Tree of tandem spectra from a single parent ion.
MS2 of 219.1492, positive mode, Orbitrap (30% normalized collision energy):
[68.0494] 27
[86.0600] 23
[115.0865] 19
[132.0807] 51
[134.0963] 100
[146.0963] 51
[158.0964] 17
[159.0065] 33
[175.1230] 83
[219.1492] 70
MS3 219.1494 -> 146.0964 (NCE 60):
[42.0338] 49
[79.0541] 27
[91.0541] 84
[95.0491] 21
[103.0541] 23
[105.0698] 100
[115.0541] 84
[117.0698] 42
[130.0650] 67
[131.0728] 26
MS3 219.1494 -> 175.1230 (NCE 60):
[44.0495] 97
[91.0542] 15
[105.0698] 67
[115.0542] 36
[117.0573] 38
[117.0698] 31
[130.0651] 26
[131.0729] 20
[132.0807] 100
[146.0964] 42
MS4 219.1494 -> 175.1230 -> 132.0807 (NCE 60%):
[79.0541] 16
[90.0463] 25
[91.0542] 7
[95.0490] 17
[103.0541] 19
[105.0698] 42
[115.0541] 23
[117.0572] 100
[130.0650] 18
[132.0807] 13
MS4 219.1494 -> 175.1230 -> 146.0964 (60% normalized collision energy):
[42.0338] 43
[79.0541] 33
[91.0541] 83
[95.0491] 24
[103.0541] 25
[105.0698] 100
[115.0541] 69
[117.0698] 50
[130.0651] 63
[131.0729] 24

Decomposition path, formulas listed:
C13H19N2O+ -(C3H7NO)-> C10H12N+
C13H19N2O+ -(C2H4O)-> C11H15N2+ -(C2H5N)-> C9H10N+
C13H19N2O+ -(C2H4O)-> C11H15N2+ -(CH3N)-> C10H12N+
Question: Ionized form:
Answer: [M+H]+
Question: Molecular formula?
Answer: C13H18N2O
Question: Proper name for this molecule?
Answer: (3~{R},4~{R})-4-(3,4-dihydro-1~{H}-isoquinolin-2-yl)pyrrolidin-3-ol
Question: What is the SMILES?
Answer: OC1CNCC1N1CCc2ccccc2C1
